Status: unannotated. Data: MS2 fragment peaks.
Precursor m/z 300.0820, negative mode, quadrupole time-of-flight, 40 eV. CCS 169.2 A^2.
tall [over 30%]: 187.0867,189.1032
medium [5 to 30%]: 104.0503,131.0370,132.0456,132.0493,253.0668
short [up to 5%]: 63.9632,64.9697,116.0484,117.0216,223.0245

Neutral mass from [M-H]-: 300.0820 + 1.0073 = 301.0893 Da.
Mass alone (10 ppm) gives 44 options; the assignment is C12H16FN3O3S, error -1.2 ppm, RDBE 6.
Can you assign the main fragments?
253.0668 C11H13N2O3S-, loss of CH2FN
189.1032 C11H13N2O-, loss of CH2FNO2S
187.0867 C11H11N2O-, loss of CH4FNO2S
132.0456 C8H6NO-, loss of C4H9FN2O2S
131.0370 C8H5NO-, loss of C4H10FN2O2S
117.0216 C7H3NO-, loss of C5H12FN2O2S
Fragment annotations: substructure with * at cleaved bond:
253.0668 *c1ccc(C(=O)N2CCNCC2)cc1S(*)(=O)=O
189.1032 *c1ccc(C(=O)N2CCNCC2)cc1*
187.0867 *c1ccc(C(=O)N2CCNCC2)cc1*
Hit: 2-fluoro-N-methyl-5-(piperazine-1-carbonyl)benzene-1-sulfonamide, C12H16FN3O3S, CNS(=O)(=O)c1cc(C(=O)N2CCNCC2)ccc1F
